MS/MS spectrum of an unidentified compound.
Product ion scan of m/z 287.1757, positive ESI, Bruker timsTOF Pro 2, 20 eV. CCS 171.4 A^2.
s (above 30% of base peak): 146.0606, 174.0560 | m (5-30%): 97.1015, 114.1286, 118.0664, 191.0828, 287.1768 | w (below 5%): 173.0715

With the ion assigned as [M+H-H2O]+, the free molecule has mass 287.1757 + 17.0033 = 304.1790.
15 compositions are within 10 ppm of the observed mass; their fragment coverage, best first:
C17H24N2O3 +1.0 ppm, 100%
C12H25ClN6O +3.8 ppm, 94%
C13H20N8O +9.8 ppm, 65%
C10H24N8OS -1.3 ppm, 56%
Note: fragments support C17H24N2O3 best. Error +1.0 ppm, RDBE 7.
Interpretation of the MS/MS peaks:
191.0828 C10H11N2O2+, loss of C7H12
174.0560 C10H8NO2+, loss of C7H15N
146.0606 C9H8NO+, loss of C8H15NO
118.0664 C8H8N+, loss of C9H15NO2
Record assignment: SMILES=O=C(COCC1CC1)NCc1ccnc(OC2CCCC2)c1; formula=C17H24N2O3
